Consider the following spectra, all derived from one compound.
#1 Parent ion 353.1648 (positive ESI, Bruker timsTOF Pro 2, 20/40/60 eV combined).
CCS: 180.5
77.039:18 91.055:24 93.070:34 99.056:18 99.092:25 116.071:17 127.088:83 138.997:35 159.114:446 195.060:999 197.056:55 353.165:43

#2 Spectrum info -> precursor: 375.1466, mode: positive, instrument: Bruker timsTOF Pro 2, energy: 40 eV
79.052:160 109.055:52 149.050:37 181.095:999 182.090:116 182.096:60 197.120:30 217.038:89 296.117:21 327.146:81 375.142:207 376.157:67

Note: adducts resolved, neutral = 352.1575 from 353.1648 as [M+H]+, 352.1574 from 375.1466 as [M+Na]+.
{"formula": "C16H24N4O3S", "fragments": "from the [M+H]+ precursor, 195.060 C9H11N2OS+, 159.114 C7H15N2O2+, 138.997 C5H3N2OS+, 127.088 C6H11N2O+", "smiles": "COC(=O)N1CCCN(C(=O)Nc2nc3c(s2)CCCCC3)CC1"}
